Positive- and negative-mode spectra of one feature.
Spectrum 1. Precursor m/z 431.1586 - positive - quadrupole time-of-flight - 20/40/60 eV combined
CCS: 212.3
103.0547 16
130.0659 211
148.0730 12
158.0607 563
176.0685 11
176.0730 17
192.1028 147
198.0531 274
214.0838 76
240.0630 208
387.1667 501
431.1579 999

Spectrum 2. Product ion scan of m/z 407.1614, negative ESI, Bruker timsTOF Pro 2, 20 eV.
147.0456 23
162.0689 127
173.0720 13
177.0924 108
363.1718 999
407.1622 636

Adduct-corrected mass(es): 408.1694 from 431.1586 as [M+Na]+, 408.1687 from 407.1614 as [M-H]-.
Formula: C23H24N2O5
Fragments: from the [M-H]- precursor, 363.1718 C22H23N2O3-, 177.0924 C11H13O2-, 162.0689 C10H10O2-
Smiles: COc1cc2c(cc1OC)C(CC(=O)O)N(C(=O)c1cccc3c1ccn3C)CC2
